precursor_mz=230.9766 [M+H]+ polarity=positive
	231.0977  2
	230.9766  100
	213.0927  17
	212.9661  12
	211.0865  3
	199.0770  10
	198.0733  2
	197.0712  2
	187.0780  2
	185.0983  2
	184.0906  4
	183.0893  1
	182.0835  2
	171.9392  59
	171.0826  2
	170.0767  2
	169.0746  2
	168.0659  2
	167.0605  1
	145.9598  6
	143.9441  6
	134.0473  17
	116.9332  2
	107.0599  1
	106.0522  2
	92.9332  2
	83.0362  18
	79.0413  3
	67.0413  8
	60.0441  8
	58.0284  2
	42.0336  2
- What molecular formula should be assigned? C7H7BrN2O2
- Assign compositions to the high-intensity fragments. 212.9661 C7H6BrN2O+, 171.9392 C5H3BrNO+, 145.9598 C4H5BrN+, 143.9441 C4H3BrN+, 134.0473 C7H6N2O+, 67.0413 C4H5N+, 60.0441 C2H6NO+
- How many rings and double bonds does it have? 5
- Based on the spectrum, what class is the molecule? Carboxylic acids and derivatives
- SMILES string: O=C1NCC(O)n2cc(Br)cc21
- What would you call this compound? Mukanadin C
- Which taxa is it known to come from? Agelas nakamurai
- Instrument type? Orbitrap ID-X
- CE: NCE 20/45/60 merged
